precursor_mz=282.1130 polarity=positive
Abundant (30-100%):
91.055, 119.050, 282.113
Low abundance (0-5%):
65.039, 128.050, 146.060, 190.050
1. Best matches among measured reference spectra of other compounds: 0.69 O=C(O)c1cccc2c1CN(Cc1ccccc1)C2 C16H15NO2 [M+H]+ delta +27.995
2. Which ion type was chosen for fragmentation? [M+H]+
3. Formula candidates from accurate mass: C10H15N7OS (-0.6 ppm), C9H17ClFN5O2 (+0.9 ppm), C17H15NO3 (+1.9 ppm), C15H12FN5 (-6.9 ppm); 27 CHNOPSFCl formulas within 10 ppm
4. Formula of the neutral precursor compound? C17H15NO3
5. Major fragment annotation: 190.050 C10H8NO3+, 146.060 C9H8NO+, 128.050 C9H6N+, 119.050 C8H7O+, 91.055 C7H7+
6. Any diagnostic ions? 91.055 = benzyl/tropylium
7. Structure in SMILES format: Cc1ccccc1C(=O)N1CCc2cc(C(=O)O)ccc21
8. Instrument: Bruker timsTOF Pro 2
9. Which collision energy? stepped 20/40/60 eV
10. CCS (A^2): 165.2
